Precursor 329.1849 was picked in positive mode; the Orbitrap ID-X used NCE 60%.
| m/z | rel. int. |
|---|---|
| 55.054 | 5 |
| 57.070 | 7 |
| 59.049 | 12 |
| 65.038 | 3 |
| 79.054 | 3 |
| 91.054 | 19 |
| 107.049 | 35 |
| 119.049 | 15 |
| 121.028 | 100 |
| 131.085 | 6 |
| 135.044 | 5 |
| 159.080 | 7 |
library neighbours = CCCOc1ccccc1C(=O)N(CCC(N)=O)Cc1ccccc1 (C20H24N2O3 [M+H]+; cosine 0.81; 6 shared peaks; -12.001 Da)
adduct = [M+H]+
neutral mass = 328.1787
formula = C19H24N2O3
smiles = CCCCOc1ccccc1C(=O)Nc1onc2c1CC(C)CC2
name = 2-butoxy-N-(5-methyl-4,5,6,7-tetrahydro-2,1-benzoxazol-3-yl)benzamide
